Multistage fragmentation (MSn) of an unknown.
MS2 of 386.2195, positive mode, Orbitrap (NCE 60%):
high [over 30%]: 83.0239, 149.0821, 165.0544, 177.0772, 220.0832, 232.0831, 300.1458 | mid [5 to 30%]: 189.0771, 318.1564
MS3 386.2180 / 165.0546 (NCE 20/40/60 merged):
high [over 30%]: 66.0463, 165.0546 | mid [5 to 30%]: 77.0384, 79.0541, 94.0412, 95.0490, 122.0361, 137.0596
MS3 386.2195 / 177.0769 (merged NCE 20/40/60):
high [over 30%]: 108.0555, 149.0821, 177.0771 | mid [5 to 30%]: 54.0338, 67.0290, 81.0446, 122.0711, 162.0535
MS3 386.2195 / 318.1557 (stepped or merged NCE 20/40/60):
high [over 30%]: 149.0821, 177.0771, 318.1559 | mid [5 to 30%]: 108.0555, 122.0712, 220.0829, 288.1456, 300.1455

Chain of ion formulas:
C20H28N5O3+, minus C5H8 gives C15H20N5O3+
In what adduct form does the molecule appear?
[M+H]+
Empirical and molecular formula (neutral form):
C20H27N5O3
2D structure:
Cc1cn2c3c(=O)n(CC(=O)C(C)(C)C)c(=O)n(C)c3nc2n1C1CCCC1
